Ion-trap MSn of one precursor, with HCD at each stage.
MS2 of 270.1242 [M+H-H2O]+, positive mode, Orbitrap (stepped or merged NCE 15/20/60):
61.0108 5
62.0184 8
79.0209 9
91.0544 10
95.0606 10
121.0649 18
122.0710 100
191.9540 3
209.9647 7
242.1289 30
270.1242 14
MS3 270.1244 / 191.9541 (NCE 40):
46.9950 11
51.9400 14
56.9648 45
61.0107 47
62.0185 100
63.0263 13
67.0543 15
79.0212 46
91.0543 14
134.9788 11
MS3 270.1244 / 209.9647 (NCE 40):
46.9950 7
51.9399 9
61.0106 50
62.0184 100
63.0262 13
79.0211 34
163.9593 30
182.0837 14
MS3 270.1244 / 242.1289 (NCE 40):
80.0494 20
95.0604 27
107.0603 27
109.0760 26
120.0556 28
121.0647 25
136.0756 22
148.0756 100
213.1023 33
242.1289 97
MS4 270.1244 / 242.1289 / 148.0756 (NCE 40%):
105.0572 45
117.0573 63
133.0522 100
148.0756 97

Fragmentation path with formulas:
C15H16N3O2+, minus CO gives C14H16N3O+, minus C5H6N2 gives C9H10NO+
- Top-ranked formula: C15H17N3O3
- Compound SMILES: COc1cccc(C(O)C(=O)N2CCc3cn[nH]c3C2)c1
